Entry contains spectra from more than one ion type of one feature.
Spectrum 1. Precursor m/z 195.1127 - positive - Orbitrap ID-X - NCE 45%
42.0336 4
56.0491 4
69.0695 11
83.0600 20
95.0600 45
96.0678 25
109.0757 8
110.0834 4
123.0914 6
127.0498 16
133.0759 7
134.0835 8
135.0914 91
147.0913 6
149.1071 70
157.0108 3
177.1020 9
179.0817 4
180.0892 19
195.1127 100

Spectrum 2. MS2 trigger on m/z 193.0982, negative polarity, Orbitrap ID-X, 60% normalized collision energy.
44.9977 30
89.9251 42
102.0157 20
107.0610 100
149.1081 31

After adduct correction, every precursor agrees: 194.1054 from 195.1127 as [M+H]+; 194.1055 from 193.0982 as [M-H]-.
So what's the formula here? C10H14N2O2. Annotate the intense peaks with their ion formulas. from the [M-H]- precursor, 149.1081 C9H13N2-; 107.0610 C6H7N2-; 44.9977 CHO2-. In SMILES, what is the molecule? Cc1cn2c(n1)C(C)CC(C(=O)O)C2.
